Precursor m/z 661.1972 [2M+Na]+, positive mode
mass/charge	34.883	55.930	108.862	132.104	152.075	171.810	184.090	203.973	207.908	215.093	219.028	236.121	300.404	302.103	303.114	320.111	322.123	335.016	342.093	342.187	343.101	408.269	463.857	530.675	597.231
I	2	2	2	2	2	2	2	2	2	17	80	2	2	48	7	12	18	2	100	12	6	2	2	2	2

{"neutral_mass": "319.1042", "formula": "C17H18FNO2S", "fragments": "219.028 C12H8FOS+", "groups": "amide; alcohol; benzene ring; pyrrolidine; thiophene; aryl fluoride", "smiles": "Cc1sc(C(=O)N2CCC(C)(O)C2)cc1-c1ccc(F)cc1", "name": "1-[4-(4-fluorophenyl)-5-methylthiophene-2-carbonyl]-3-methylpyrrolidin-3-ol", "instrument": "Bruker timsTOF Pro 2", "collision_energy": "60 eV", "ccs": "256.3"}
